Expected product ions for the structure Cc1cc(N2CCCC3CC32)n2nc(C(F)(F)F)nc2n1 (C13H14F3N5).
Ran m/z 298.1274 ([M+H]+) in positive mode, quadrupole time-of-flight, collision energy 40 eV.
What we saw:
77.039   16 C6H5+
79.055   56 C6H7+
81.071   46 C6H9+
118.065   9
177.039   50
198.060   12 C7H6F2N5+
203.055   27 C7H6F3N4+
210.059   9 C8H6F2N5+
218.066   79 C7H7F3N5+
230.066   100 C8H7F3N5+
256.081   36 C10H9F3N5+
268.081   16 C11H9F3N5+
270.097   56 C11H11F3N5+
298.129   64 C13H15F3N5+
Ion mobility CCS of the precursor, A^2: 164.3
